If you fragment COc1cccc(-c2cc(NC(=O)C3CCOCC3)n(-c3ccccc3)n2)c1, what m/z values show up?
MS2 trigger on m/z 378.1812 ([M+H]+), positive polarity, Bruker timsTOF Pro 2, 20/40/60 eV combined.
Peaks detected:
major (30-100%): m/z 378.1824 [C22H24N3O3+],266.1293 [C16H16N3O+]
moderate (5-30%): m/z 251.1055,223.1108,133.0740,106.0655
minor (0-5%): m/z 225.1024 [C14H13N2O+]
CCS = 198.8
